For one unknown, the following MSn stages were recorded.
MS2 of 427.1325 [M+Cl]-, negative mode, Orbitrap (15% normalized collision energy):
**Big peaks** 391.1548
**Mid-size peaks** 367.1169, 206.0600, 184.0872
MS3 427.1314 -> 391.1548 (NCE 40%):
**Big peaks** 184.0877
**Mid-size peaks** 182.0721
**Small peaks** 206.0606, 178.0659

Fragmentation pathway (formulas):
C25H20ClN4O- -(ClH)-> C25H19N4O-
Determine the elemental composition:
C25H20N4O
Report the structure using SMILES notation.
Cc1ncc(NC(=O)NC2c3ccccc3-c3ccccc32)c(-c2ccccc2)n1
Chemical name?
TrkA-IN-1
